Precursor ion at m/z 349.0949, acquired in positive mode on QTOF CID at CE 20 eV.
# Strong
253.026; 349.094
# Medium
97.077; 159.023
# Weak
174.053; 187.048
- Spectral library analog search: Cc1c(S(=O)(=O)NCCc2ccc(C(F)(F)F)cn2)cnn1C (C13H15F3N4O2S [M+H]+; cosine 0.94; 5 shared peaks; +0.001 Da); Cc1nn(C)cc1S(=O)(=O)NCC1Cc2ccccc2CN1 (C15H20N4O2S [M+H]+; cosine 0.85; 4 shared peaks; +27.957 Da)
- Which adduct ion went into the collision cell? [M+H]+
- Theoretical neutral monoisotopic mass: 348.0868
- Formula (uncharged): C13H15F3N4O2S
- Anyone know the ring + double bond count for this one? 7
- What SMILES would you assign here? CCn1cc(S(=O)(=O)NCCc2cc(C(F)(F)F)ccn2)cn1
- Molecule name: 1-ethyl-N-{2-[4-(trifluoromethyl)pyridin-2-yl]ethyl}-1H-pyrazole-4-sulfonamide
